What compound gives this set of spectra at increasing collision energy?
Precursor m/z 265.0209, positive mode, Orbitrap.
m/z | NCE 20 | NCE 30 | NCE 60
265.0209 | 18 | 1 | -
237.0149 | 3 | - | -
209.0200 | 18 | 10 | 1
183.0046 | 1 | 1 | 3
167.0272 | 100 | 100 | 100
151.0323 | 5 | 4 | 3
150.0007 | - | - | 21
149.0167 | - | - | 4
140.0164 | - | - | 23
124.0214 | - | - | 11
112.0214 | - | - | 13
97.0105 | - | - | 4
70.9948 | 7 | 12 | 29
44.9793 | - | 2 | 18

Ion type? [M+H]+
What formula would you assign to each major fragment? 167.0272 C7H7N2OS+; 150.0007 C7H4NOS+
State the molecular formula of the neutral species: C10H8N4OS2
Candidate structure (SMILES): Cc1csc2c(=O)n(Cc3csnn3)cnc12
